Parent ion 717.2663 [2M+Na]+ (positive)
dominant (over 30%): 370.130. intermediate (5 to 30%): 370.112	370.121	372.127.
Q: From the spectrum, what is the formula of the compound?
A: C19H17N5O2
Q: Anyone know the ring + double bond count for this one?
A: 14
Q: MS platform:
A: Bruker timsTOF Pro 2
Q: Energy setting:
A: 60 eV
Q: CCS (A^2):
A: 249.3
